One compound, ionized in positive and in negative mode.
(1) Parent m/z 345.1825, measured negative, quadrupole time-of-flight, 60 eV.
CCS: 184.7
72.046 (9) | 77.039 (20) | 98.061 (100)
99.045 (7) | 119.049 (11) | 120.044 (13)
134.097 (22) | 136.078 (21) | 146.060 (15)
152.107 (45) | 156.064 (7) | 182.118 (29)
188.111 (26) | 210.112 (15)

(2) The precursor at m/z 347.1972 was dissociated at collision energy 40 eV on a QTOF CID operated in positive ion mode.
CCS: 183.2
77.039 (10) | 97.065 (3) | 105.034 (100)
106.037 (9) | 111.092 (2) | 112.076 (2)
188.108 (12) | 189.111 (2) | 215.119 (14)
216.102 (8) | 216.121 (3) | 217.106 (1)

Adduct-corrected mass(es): 346.1898 from 345.1825 as [M-H]-, 346.1899 from 347.1972 as [M+H]+.
Q: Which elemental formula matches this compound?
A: C19H26N2O4
Q: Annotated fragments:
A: from the [M-H]- precursor, 182.118 C10H16NO2-, 152.107 C9H14NO-, 136.078 C8H10NO-, 134.097 C9H12N-, 98.061 C5H8NO-
Q: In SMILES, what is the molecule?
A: O=C(NC1(CO)CCOCC1)C1CCCN(C(=O)c2ccccc2)C1
Q: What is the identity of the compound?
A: 1-benzoyl-N-[4-(hydroxymethyl)oxan-4-yl]piperidine-3-carboxamide
